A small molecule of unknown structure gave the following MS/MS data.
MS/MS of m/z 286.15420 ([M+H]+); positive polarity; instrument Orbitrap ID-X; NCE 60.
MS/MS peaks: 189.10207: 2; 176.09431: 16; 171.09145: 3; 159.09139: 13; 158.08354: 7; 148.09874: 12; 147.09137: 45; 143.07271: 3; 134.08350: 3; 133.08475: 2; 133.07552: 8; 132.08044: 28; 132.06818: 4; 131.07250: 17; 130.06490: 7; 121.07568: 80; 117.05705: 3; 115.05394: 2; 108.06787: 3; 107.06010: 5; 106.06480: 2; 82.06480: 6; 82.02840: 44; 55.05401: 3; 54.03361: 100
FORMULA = C16H19N3O2
SMILES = c12cc(NCc3conc3CC)ccc1NC(=O)CCC2
